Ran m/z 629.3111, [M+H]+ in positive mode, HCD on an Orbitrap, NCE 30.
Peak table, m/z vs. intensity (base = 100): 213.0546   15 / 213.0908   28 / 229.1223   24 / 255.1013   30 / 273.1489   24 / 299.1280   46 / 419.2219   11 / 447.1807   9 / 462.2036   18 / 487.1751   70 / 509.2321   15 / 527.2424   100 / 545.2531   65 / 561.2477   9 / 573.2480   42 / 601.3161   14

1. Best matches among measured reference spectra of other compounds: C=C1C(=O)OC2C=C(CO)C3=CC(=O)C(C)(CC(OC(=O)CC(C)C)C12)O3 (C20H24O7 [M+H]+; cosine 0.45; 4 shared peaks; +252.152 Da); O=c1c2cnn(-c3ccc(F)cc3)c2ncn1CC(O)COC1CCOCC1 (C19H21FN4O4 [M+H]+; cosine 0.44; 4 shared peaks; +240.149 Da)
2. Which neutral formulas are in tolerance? C38H44O8 (+0.3 ppm), C32H45FN6O2S2 (+1.4 ppm), C27H53Cl2F3N2O4S (-2.7 ppm), C27H51F2N4O4PS2 (-3.1 ppm), C28H53ClF4O4S2 (+4.5 ppm); 296 CHNOPSFCl formulas within 5 ppm
3. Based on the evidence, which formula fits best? C38H44O8
4. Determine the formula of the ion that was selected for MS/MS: C38H45O8+
5. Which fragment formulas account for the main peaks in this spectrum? 573.2480 C34H37O8+, 545.2531 C33H37O7+, 527.2424 C33H35O6+, 487.1751 C29H27O7+, 299.1280 C18H19O4+, 273.1489 C17H21O3+, 255.1013 C16H15O3+, 213.0908 C14H13O2+
6. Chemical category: Organoheterocyclic compounds > Benzopyrans
7. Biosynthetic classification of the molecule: Terpenoids > Meroterpenoids
8. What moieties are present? carboxylic acid, ketone, phenol, benzene ring, prenyl
9. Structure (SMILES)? C=C(C)C1CCC2(C)CC1c1c(O)c3c(c(CC=C(C)C)c1O2)OC12C(=CC4CC1C(C)(C)OC2(CC=C(C)C(=O)O)C4=O)C3=O
10. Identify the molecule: Gambogellic Acid
11. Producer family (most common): Clusiaceae
